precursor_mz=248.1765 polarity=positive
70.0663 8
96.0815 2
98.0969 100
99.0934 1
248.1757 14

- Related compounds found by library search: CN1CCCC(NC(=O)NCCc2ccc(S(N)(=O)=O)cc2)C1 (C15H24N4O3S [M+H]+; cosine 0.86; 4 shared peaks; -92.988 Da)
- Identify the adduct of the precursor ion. [M+H]+
- What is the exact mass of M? 247.1685
- Possible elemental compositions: C11H22FN3O2 (-1.5 ppm), C14H21N3O (+3.1 ppm), C12H26NO2P (-3.6 ppm), C13H26ClNO (-4.3 ppm); 5 CHNOPSFCl formulas within 10 ppm
- what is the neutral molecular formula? C14H21N3O
- What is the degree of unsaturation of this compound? 6
- Which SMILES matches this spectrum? CC(=O)Nc1ccccc1NC1CCN(C)CC1
- MS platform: Bruker timsTOF Pro 2
- Energy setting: stepped 20/40/60 eV
- CCS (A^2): 221.4
